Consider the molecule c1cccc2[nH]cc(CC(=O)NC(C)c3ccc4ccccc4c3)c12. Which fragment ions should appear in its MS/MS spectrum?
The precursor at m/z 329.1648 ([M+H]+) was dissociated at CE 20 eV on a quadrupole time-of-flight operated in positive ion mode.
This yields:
strong (>30%): 155.0863 [C12H11+]
medium (5-30%): 175.0875 [C10H11N2O+] 130.0658 [C9H8N+]
weak (<5%): 158.0608 [C10H8NO+]
